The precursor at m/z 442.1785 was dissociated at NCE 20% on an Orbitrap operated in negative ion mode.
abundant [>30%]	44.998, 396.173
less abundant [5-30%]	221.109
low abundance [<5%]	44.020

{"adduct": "[M+HCOO]-", "neutral_mass": "397.1802", "precursor_ion": "C23H25FN3O5-", "neutral_losses": "CH2O2 (formic acid from the adduct) to 396.173", "formula": "C22H24FN3O3", "smiles": "O=C(NC1CCN(C(=O)C2NCCOc3ccccc32)CC1)c1ccc(F)cc1"}
